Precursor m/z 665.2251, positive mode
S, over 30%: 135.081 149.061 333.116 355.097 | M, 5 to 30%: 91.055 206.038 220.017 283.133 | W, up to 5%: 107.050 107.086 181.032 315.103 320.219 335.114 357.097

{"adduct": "[2M+H]+", "formula": "C18H20O4S", "diagnostic_ions": "91.055 = benzyl/tropylium", "smiles": "CCOc1ccccc1CS(=O)Cc1cccc2c1OCCO2", "instrument": "Bruker timsTOF Pro 2", "collision_energy": "stepped 20/40/60 eV", "ccs": "247.3"}
